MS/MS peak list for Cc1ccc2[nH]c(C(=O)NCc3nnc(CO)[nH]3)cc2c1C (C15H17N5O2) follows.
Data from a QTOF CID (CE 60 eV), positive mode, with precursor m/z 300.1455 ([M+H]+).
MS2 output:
• 91.0550/8
• 115.0550/10
• 117.0706/100
• 144.0811/14
• 172.0761/6
Collision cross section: 180.7
